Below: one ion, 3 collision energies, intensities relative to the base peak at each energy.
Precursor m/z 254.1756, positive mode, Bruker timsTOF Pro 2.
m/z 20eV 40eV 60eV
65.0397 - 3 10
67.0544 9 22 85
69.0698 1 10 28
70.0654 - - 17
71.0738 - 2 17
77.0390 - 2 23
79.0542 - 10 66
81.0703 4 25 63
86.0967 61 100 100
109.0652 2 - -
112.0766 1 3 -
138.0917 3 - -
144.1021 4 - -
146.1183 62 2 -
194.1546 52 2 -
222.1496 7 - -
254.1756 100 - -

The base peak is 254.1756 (C14H24NO3+) when the collision energy is low and 86.0967 (C5H12N+) when it is high.
Question: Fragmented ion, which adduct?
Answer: [M+H]+
Question: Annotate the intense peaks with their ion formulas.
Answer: 194.1546 C12H20NO+; 146.1183 C7H16NO2+; 86.0967 C5H12N+; 81.0703 C6H9+; 79.0542 C6H7+; 77.0390 C6H5+; 71.0738 C4H9N+; 70.0654 C4H8N+
Question: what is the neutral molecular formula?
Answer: C14H23NO3
Question: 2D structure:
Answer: COC(=O)C(NC(=O)CC1C=CCC1)C(C)(C)C
